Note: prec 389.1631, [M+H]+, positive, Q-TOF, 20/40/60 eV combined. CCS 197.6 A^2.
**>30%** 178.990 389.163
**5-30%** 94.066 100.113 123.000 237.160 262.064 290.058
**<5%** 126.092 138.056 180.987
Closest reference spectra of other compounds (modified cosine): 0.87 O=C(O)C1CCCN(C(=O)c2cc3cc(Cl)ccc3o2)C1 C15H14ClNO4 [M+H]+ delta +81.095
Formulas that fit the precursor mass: C21H25ClN2O3 (+1.2 ppm), C13H22FN8O3P (+5.6 ppm), C17H21ClN8O (+8.1 ppm); 117 CHNOPSFCl formulas within 10 ppm
Molecular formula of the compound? C21H25ClN2O3
Q: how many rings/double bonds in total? 10
Groups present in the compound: amide; benzene ring; piperidine; furan; aryl chloride
Suggested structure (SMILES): C(=O)(c1cc2cc(Cl)ccc2o1)N1CCC(C(=O)N2CCCCCC2)CC1
